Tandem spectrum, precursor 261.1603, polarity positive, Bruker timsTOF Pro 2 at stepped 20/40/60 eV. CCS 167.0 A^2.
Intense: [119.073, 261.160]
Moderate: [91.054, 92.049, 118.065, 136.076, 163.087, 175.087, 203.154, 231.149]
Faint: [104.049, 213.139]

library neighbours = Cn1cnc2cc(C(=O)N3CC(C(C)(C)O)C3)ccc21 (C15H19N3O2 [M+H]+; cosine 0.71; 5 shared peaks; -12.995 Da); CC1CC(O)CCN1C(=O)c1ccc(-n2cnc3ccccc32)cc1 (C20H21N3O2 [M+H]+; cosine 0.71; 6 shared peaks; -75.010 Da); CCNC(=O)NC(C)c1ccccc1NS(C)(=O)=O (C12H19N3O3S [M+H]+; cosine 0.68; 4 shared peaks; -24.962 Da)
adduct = [M+H]+
candidate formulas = C15H20N2O2 (+2.1 ppm), C13H25O3P (-4.3 ppm), C14H25ClO2 (-4.9 ppm), C10H21ClN6 (+5.4 ppm), C10H20F4N2O (+7.1 ppm); 8 CHNOPSFCl formulas within 10 ppm
formula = C15H20N2O2
rdbe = 7
smiles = CCC1(CNC(=O)c2ccnc(C3CC3)c2)COC1
